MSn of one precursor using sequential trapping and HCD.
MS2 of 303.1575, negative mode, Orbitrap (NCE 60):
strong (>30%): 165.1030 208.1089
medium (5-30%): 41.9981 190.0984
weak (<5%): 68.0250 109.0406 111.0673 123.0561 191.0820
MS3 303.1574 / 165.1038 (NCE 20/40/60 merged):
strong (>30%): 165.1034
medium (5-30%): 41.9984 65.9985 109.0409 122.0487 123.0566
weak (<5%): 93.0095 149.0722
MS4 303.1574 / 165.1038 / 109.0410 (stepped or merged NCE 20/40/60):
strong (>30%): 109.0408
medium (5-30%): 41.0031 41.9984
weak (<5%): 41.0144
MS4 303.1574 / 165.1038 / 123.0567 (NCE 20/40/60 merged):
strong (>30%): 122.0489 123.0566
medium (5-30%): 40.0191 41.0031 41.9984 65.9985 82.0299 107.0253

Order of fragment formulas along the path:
C14H19N6O2-, minus C5H6N4O gives C9H13N2O-, minus C4H8 gives C5H5N2O-
C14H19N6O2-, minus C5H6N4O gives C9H13N2O-, minus C3H6 gives C6H7N2O-
Q: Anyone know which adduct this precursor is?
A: [M-H]-
Q: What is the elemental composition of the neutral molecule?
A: C14H20N6O2
Q: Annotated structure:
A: Cc1nc(C(C)(C)C)[nH]c(=O)c1C(=O)NC(C)c1ncn[nH]1
